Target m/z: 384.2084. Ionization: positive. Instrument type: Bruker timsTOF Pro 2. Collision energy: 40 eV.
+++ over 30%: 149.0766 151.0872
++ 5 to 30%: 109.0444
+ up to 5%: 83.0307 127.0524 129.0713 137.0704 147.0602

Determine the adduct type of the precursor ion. [M+H]+. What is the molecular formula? C22H26FN3O2. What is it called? N-(4-acetamidophenyl)-2-[ethyl(7-fluoro-1,2,3,4-tetrahydronaphthalen-1-yl)amino]acetamide. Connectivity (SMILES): CCN(CC(=O)Nc1ccc(NC(C)=O)cc1)C1CCCc2ccc(F)cc21.
